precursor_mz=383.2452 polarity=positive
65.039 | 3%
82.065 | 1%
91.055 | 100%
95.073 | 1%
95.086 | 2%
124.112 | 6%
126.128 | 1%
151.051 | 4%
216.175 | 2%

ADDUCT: [M+H]+
NEUTRAL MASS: 382.2369
FORMULA: C22H30N4O2
FRAGMENTS: 151.051 C7H7N2O2+, 124.112 C8H14N+, 91.055 C7H7+, 65.039 C5H5+
SMILES: CCC1(CNC(=O)c2c(C)c(C)n[nH]c2=O)CCN(Cc2ccccc2)CC1
INSTRUMENT: Bruker timsTOF Pro 2
COLLISION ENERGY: 60 eV
CCS: 198.6
